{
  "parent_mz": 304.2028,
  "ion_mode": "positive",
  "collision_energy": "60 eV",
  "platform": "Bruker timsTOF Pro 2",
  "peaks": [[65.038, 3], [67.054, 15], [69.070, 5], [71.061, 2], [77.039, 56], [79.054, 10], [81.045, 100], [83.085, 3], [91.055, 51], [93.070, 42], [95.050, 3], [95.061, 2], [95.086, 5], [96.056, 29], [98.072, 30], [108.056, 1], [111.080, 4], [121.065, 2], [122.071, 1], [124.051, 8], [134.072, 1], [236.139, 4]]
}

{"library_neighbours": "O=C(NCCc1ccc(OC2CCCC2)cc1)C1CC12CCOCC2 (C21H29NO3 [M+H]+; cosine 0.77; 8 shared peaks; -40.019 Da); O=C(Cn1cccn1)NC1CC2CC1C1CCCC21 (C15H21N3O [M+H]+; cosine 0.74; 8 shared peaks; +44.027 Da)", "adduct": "[M+H]+", "candidate_formulas": "C14H26FN3O3 (-1.0 ppm), C17H25N3O2 (+2.8 ppm), C12H25F4N3O (+7.1 ppm), C14H29N3O2S (-8.3 ppm), C14H26F5N (-10.0 ppm); 11 CHNOPSFCl formulas within 10 ppm", "formula": "C17H25N3O2", "fragments": "98.072 C4H8N3+; 96.056 C4H6N3+; 93.070 C7H9+; 91.055 C7H7+; 81.045 C4H5N2+; 79.054 C6H7+; 77.039 C6H5+; 67.054 C5H7+", "smiles": "Cc1c(NC(=O)CC2CC3CCC2O3)cnn1C1CCCC1", "name": "N-(1-cyclopentyl-5-methyl-1H-pyrazol-4-yl)-2-{7-oxabicyclo[2.2.1]heptan-2-yl}acetamide"}
